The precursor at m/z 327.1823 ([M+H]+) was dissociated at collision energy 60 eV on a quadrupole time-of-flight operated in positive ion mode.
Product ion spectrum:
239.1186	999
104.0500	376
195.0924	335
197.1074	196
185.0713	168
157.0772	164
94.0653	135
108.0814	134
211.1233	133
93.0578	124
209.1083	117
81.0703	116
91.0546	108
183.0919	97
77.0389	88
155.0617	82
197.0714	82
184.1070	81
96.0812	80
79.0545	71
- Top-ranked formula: C18H22N4O2
- In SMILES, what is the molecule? CNC(=O)CNC(=O)c1nc(-c2ccccc2)n2c1CCCCC2
